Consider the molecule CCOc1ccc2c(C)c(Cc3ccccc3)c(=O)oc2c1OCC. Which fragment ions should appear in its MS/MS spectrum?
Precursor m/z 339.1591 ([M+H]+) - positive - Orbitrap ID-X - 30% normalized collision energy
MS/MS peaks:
{"mz": [205.050,233.081,261.112,339.159],
 "relInt": [35,70,100,12],
 "label": ["","C13H13O4+","C15H17O4+","C21H23O4+"]}
